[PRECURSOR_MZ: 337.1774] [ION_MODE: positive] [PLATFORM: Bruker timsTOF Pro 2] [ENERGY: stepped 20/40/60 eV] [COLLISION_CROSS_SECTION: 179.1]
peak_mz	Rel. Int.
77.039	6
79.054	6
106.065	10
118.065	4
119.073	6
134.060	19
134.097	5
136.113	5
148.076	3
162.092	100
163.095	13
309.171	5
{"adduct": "[M+H]+", "formula": "C18H20N6O", "rdbe": "12", "smiles": "CCN(C)c1ccc(C(=O)Nc2cc(-n3cnnn3)ccc2C)cc1"}
